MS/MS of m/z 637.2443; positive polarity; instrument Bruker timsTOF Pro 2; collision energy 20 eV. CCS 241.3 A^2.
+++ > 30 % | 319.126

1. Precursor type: [2M+H]+
2. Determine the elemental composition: C17H16F2N2O2
3. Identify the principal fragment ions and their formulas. 319.126 C17H17F2N2O2+
